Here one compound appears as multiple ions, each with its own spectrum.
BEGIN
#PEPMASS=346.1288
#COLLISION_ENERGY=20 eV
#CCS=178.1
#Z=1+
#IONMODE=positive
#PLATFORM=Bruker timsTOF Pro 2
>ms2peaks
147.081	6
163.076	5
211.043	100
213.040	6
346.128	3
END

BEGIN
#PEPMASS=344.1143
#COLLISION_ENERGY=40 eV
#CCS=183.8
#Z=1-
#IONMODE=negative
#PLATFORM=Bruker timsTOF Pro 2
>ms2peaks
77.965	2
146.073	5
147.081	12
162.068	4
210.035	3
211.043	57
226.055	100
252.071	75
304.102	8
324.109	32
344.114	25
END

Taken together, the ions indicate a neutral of 345.1215 from 346.1288 as [M+H]+; 345.1216 from 344.1143 as [M-H]-.
Formula: C16H21F2NO3S
Fragments: from the [M+H]+ precursor, 211.043 C10H11O3S+
Smiles: CC1(C)Cc2cc(S(=O)(=O)NC3CCCC(F)(F)C3)ccc2O1
